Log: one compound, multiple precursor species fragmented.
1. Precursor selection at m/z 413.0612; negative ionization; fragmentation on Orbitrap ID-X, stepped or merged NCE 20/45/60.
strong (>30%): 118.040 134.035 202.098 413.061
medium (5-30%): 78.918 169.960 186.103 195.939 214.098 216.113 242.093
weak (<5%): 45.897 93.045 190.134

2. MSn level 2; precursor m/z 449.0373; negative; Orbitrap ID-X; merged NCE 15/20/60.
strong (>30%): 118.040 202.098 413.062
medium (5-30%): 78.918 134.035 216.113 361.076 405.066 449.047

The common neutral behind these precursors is 414.0685 from 413.0612 as [M-H]-, 414.0679 from 449.0373 as [M+Cl]-.
MolecularFormula:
C19H19BrN4O2
Q: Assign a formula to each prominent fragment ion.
from the [M-H]- precursor, 216.113 C12H14N3O-, 202.098 C11H12N3O-, 134.035 C6H4N3O-, 118.040 C6H4N3-, 78.918 Br-
Give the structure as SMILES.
C1CCCC1n1c(=O)n(CC(=O)Nc2ccc(Br)cc2)c2cccnc21
Known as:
N-(4-BROMOPHENYL)-2-{3-CYCLOPENTYL-2-OXO-1H,2H,3H-IMIDAZO[4,5-B]PYRIDIN-1-YL}ACETAMIDE
